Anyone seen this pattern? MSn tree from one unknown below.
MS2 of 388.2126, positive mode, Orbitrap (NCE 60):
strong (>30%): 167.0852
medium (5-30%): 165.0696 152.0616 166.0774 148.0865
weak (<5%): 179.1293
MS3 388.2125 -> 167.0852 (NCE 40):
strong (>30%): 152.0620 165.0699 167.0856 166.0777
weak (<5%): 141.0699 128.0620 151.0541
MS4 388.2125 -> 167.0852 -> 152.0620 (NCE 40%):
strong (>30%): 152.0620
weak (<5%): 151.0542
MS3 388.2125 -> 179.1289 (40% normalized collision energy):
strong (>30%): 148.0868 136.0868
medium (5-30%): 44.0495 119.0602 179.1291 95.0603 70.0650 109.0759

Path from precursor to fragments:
C23H26N5O+ -(C10H15N5O)-> C13H11+ -(CH3)-> C12H8+
C23H26N5O+ -(C14H11NO)-> C9H15N4+
ADDUCT: [M+H]+
FORMULA: C23H25N5O
SMILES: Cc1ccc(N2CC(N(C)C(=O)NC(c3ccccc3)c3ccccc3)C2)nn1
